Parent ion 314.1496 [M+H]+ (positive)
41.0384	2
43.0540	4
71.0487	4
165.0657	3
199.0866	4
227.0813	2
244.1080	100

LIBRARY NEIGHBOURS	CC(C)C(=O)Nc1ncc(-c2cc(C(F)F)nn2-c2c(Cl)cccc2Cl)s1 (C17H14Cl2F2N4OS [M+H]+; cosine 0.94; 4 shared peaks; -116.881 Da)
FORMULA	C17H19N3O3
FRAGMENTS	244.1080 C13H14N3O2+; 199.0866 C12H11N2O+; 71.0487 C4H7O+
RDBE	10
SMILES	COc1cc(NC(=O)c2cccnc2)ccc1NC(=O)C(C)C
INSTRUMENT	Orbitrap ID-X
COLLISION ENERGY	NCE 30
